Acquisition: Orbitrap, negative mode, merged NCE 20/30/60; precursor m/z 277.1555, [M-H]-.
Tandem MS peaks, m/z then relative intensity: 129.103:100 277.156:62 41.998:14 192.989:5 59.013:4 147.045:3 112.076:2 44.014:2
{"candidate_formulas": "C13H24F2N2S (-0.2 ppm), C15H22N2O3 (-1.0 ppm), C9H23N6O2P (+2.8 ppm), C8H22N8OS (-3.4 ppm), C8H19FN8O2 (+4.6 ppm); 6 CHNOPSFCl formulas within 5 ppm", "formula": "C15H22N2O3", "fragments": "147.045 C9H7O2-, 129.103 C6H13N2O-, 59.013 C2H3O2-, 41.998 CNO-", "smiles": "CCC(N)(CC)C(=O)NC(CC(=O)O)c1ccccc1"}
